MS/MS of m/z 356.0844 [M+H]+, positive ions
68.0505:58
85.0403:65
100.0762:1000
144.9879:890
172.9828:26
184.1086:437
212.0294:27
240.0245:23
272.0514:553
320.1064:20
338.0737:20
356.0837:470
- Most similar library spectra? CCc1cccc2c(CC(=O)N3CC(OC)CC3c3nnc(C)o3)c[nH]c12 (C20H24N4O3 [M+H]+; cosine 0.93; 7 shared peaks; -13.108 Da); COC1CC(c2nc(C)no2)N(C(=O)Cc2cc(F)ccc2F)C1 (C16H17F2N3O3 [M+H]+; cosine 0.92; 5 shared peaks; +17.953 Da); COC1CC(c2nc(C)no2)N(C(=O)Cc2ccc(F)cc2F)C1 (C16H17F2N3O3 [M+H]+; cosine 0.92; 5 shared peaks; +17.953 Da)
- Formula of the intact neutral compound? C15H18ClN3O3S
- Connectivity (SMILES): COC1CC(c2nnc(C)o2)N(C(=O)C(C)c2ccc(Cl)s2)C1
- Compound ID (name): 2-(5-chlorothiophen-2-yl)-1-[(2R,4S)-4-methoxy-2-(5-methyl-1,3,4-oxadiazol-2-yl)pyrrolidin-1-yl]propan-1-one
- MS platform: Bruker timsTOF Pro 2
- Energy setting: 20 eV
